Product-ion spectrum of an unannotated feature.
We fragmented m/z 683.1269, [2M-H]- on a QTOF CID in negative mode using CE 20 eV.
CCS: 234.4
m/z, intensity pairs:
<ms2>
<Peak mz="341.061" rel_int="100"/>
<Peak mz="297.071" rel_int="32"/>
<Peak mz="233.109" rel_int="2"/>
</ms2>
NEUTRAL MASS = 342.0674
PRECURSOR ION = C34H27N4O8S2-
FORMULA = C17H14N2O4S
RDBE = 12
GROUPS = carboxylic acid, aniline nitrogen, sulfonamide, benzene ring, pyridine
SMILES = O=C(O)Cc1cccc(NS(=O)(=O)c2cccc3cccnc23)c1
